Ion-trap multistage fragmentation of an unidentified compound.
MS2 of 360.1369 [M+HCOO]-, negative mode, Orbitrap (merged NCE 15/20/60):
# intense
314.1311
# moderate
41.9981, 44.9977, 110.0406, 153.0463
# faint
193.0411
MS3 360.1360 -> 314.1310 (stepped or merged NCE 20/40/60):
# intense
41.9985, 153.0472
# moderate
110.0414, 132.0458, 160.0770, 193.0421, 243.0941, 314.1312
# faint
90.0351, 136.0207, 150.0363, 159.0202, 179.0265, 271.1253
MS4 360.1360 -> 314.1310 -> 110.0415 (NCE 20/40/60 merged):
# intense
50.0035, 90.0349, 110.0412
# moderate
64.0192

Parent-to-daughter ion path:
C18H19FN3O4- -(CH2O2)-> C17H17FN3O2- -(C11H12N2O2)-> C6H5FN-
Formula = C17H18FN3O2
Smiles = CCN(CC(=O)Nc1ccc(F)c(C(N)=O)c1)c1ccccc1
